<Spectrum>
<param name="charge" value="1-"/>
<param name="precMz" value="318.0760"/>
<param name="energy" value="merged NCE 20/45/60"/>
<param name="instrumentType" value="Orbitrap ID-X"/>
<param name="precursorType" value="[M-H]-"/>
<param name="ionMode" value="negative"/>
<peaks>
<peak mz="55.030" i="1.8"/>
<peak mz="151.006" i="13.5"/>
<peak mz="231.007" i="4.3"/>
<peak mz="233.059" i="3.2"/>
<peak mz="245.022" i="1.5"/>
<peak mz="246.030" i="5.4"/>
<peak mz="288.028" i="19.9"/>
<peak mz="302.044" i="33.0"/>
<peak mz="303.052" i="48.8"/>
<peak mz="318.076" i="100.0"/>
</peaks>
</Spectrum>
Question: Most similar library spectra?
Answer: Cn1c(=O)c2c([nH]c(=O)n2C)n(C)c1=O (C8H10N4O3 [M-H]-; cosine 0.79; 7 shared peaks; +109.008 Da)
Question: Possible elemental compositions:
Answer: C14H13F4NO3 (+0.4 ppm), C14H14ClN5O2 (-1.0 ppm), C9H11F2N7O4 (-2.5 ppm), C13H18ClNO6 (+3.2 ppm); 35 CHNOPSFCl formulas within 5 ppm
Question: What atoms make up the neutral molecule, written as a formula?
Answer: C14H14ClN5O2
Question: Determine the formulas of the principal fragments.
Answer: 303.052 C13H10ClN5O2-, 302.044 C13H9ClN5O2-, 288.028 C12H7ClN5O2-
Question: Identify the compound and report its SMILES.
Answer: Cn1c(=O)c2c(nc(Nc3cccc(Cl)c3)n2C)n(C)c1=O
